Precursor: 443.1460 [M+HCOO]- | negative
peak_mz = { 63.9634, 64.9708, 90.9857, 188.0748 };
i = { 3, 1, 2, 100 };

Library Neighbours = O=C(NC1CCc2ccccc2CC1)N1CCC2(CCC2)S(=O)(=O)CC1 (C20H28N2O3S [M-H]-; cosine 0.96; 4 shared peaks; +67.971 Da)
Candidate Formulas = C12H24FN6O6P (-0.3 ppm), C19H24F2N2O3S (+0.6 ppm), C13H22F3N6O3P (+8.8 ppm), C18H23F5O4 (-9.7 ppm); 140 CHNOPSFCl formulas within 10 ppm
Formula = C19H24F2N2O3S
Rdbe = 8
Smiles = O=C(NC1CCCc2c(F)cc(F)cc21)N1CCC2(CCC2)S(=O)(=O)CC1
Instrument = Bruker timsTOF Pro 2
Collision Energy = 40 eV
Ccs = 196.1
